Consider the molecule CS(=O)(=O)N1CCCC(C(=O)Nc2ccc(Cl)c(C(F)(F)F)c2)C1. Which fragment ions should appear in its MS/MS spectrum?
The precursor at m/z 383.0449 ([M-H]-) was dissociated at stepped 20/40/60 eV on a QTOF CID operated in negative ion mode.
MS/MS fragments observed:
78.9862 : 0.02 CH3O2S-; 120.0126 : 0.10 C3H6NO2S-; 193.9991 : 0.61 C7H4ClF3N-; 305.0682 : 1.00 C13H13ClF3N2O-; 383.0451 : 0.68 C14H15ClF3N2O3S-
Collision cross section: 180.2
